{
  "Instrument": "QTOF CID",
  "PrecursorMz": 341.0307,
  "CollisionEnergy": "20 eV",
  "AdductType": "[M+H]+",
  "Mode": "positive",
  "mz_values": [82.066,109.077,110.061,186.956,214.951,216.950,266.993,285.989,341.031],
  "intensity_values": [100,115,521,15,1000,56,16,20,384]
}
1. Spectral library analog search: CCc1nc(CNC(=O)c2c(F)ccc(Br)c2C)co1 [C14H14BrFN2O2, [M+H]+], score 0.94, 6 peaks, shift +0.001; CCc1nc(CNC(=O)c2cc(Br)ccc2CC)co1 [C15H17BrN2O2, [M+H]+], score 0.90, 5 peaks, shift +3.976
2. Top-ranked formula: C14H14BrFN2O2
3. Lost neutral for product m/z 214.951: C6H10N2O
4. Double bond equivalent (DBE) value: 8
5. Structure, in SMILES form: CCc1nc(CNC(=O)c2cc(F)cc(Br)c2C)co1
